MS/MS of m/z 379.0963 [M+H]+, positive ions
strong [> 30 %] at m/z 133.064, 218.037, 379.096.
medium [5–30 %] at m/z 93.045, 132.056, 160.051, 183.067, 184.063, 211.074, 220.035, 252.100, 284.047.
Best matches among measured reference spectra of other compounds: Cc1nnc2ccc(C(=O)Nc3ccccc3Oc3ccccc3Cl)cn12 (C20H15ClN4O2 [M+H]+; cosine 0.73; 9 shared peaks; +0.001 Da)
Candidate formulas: C17H16ClFN4O3 (-1.3 ppm), C20H15ClN4O2 (+1.8 ppm), C12H16ClF5N4O2 (+2.2 ppm), C10H12F6N6O3 (+4.0 ppm), C15H17F3N2O4S (+7.7 ppm); 162 CHNOPSFCl formulas within 10 ppm
What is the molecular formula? C20H15ClN4O2
Annotated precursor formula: C20H16ClN4O2+
Fragment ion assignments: 218.037 C12H9ClNO+; 160.051 C8H6N3O+; 132.056 C7H6N3+
Loss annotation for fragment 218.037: C8H7N3O
Any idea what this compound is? N-[4-(2-chlorophenoxy)phenyl]-3-methyl-[1,2,4]triazolo[4,3-a]pyridine-6-carboxamide
What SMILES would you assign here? Cc1nnc2ccc(C(=O)Nc3ccc(Oc4ccccc4Cl)cc3)cn12
Which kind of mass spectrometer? Bruker timsTOF Pro 2
Energy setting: 40 eV
CCS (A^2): 190.5
